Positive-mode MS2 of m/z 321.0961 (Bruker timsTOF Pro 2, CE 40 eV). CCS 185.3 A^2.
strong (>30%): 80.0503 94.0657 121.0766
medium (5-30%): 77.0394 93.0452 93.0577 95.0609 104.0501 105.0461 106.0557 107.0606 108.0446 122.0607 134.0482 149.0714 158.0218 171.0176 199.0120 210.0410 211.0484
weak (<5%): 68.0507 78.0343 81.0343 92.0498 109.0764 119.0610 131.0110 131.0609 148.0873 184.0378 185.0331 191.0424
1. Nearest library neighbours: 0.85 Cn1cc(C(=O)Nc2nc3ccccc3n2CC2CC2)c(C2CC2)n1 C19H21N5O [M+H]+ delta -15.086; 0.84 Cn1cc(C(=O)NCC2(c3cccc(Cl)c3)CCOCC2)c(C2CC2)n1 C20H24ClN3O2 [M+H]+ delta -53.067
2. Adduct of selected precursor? [M+H]+
3. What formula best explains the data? C15H11F3N4O
4. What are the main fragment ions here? 211.0484 C10H6F3N2+, 199.0120 C8H2F3N2O+, 171.0176 C7H2F3N2+, 107.0606 C6H7N2+, 94.0657 C6H8N+
5. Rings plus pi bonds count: 11
6. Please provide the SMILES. Cn1cc(C2CC2c2nc(-c3cc(F)c(F)c(F)c3)no2)cn1
7. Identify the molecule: 5-[(1R,2R)-2-(1-methyl-1H-pyrazol-4-yl)cyclopropyl]-3-(3,4,5-trifluorophenyl)-1,2,4-oxadiazole
